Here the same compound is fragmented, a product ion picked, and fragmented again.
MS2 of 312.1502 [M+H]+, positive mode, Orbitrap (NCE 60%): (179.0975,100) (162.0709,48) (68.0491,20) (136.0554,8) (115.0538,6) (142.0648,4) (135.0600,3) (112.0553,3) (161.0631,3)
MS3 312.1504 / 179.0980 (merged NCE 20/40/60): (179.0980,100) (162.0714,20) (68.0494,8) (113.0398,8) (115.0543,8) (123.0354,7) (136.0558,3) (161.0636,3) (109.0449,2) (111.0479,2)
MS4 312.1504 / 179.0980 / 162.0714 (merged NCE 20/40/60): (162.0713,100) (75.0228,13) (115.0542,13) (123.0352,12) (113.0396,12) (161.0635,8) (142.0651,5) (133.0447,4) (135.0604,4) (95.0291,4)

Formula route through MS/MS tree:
C18H19FN3O+, minus C8H7NO gives C10H12FN2+, minus H3N gives C10H9FN+
Chemical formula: C18H18FN3O. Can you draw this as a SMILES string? Cc1cccc(NC(=O)N(C2=NCCC2)c2cccc(F)c2)c1.
